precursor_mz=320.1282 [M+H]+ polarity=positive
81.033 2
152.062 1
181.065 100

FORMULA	C20H17NO3
FRAGMENTS	181.065 C13H9O+
RDBE	13
GROUPS	amide; benzene ring; furan
SMILES	O=C(CC1c2ccccc2Oc2ccccc21)NCc1ccco1
INSTRUMENT	Orbitrap ID-X
COLLISION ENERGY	60% (normalized)
